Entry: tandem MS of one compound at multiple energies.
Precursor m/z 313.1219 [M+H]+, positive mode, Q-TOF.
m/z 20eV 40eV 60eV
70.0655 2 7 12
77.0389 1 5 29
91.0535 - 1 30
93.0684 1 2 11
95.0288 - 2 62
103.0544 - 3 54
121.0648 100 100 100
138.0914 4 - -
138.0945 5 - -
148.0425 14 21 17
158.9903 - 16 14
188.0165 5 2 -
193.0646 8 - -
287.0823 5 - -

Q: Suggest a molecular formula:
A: C14H20N2O4S
Q: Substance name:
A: 1-methanesulfonyl-N-(4,5,6,7-tetrahydro-1-benzofuran-4-yl)pyrrolidine-2-carboxamide
Q: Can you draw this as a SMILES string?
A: CS(=O)(=O)N1CCCC1C(=O)NC1CCCc2occc21
